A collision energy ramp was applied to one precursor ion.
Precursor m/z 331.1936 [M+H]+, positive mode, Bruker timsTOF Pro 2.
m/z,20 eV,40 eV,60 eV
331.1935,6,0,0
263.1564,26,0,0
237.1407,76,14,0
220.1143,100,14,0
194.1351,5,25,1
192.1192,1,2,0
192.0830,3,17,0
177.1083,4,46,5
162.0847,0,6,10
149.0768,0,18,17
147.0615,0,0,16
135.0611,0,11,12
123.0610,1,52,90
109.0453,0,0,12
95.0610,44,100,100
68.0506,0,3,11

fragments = 263.1564 C15H20FN2O+, 237.1407 C13H18FN2O+, 220.1143 C13H15FNO+, 194.1351 C12H17FN+, 192.0830 C11H11FNO+, 177.1083 C12H14F+, 162.0847 C11H11F+, 149.0768 C10H10F+
formula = C18H23FN4O
smiles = c1(F)ccc(C2CCN(C(=O)NC(C)c3cn[nH]c3)CC2)c(C)c1
name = 4-(4-fluoro-2-methylphenyl)-N-[1-(1H-pyrazol-4-yl)ethyl]piperidine-1-carboxamide
